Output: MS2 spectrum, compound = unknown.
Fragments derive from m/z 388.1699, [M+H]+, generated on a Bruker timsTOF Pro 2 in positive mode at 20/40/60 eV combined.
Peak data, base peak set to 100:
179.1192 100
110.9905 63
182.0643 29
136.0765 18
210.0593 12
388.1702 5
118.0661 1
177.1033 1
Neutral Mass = 387.1617
Formula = C20H25N3O3S
Rdbe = 10
Groups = amide; phenol; aniline nitrogen; benzene ring; piperazine; thiophene
Smiles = CC(C)C(NC(=O)c1cccs1)C(=O)N1CCN(c2ccccc2O)CC1
